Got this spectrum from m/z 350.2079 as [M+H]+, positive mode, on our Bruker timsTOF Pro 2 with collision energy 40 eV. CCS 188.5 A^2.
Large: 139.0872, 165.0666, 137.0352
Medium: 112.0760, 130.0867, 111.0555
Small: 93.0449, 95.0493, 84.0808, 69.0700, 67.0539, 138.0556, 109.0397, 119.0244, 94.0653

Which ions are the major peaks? 165.0666 C8H9N2O2+, 139.0872 C7H11N2O+, 137.0352 C6H5N2O2+. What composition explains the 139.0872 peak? C7H11N2O+. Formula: C18H27N3O4. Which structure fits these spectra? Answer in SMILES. CCn1cccc(NC(=O)NC2CCCC2C(=O)OC(C)(C)C)c1=O.
